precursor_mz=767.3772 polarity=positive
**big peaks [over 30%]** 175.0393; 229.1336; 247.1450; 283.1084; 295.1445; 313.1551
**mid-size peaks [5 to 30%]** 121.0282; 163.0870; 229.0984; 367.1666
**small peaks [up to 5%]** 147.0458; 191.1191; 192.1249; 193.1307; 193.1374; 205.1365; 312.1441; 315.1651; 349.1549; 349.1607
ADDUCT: [2M+H]+
NEUTRAL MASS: 383.1845
FORMULA: C21H25N3O4
FRAGMENTS: 313.1551 C18H21N2O3+; 247.1450 C14H19N2O2+; 175.0393 C10H7O3+
SMILES: NC(=O)c1ccccc1OCCC(=O)Nc1ccc(NC2CCOCC2)cc1
NAME: 2-[2-({4-[(oxan-4-yl)amino]phenyl}carbamoyl)ethoxy]benzamide
INSTRUMENT: Bruker timsTOF Pro 2
COLLISION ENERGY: 60 eV
CCS: 278.6
